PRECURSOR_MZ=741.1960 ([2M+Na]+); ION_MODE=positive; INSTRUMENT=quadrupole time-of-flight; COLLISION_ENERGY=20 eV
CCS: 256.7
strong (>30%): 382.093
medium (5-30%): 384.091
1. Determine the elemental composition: C18H18ClN3O3
